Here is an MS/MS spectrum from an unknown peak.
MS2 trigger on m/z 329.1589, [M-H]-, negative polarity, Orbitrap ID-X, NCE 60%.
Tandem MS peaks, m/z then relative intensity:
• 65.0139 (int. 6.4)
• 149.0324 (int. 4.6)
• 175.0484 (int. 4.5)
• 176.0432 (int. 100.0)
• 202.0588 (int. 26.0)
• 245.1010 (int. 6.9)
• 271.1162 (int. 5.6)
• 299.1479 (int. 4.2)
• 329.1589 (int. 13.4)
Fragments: 299.1479 C14H18F3N4-; 271.1162 C12H14F3N4-; 245.1010 C10H12F3N4-; 202.0588 C8H7F3N3-; 176.0432 C6H5F3N3-; 175.0484 C7H6F3N2-; 149.0324 C5H4F3N2-
Formula: C15H21F3N4O
Groups: tertiary amine; aniline nitrogen; pyrrolidine; pyrimidine; trifluoromethyl
Name: 2-methyl-N-[1-(oxan-4-yl)pyrrolidin-3-yl]-6-(trifluoromethyl)pyrimidin-4-amine
Smiles: Cc1nc(NC2CCN(C3CCOCC3)C2)cc(C(F)(F)F)n1
